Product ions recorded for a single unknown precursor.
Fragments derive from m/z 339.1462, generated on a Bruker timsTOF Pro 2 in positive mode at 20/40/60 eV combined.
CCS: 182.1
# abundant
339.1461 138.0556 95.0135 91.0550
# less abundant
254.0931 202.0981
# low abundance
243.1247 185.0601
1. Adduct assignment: [M+H]+
2. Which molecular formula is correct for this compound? C18H18N4O3
3. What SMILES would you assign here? O=C(c1ccoc1)N1CCOCC1c1ncn(Cc2ccccc2)n1
